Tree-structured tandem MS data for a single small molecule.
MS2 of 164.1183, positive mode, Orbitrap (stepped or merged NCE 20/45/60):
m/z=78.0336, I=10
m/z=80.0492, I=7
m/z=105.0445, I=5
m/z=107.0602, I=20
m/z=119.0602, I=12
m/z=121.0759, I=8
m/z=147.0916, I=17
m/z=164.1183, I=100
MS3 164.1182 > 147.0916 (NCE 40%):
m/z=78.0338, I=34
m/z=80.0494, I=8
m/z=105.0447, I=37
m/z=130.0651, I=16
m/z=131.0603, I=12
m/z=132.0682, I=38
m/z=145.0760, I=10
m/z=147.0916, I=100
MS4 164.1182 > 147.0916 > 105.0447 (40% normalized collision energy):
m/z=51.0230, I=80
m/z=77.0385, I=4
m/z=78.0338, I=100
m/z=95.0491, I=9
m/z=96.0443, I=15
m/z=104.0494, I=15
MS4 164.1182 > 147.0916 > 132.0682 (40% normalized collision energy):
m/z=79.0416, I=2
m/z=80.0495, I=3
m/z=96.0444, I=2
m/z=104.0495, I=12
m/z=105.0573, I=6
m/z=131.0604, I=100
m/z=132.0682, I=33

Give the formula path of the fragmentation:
C9H14N3+ -(H3N)-> C9H11N2+ -(C3H6)-> C6H5N2+
C9H14N3+ -(H3N)-> C9H11N2+ -(CH3)-> C8H8N2+
ADDUCT	[M+H]+
FORMULA	C9H13N3
SMILES	NC1CCN(c2cccnc2)C1
NAME	1-(pyridin-3-yl)pyrrolidin-3-amine
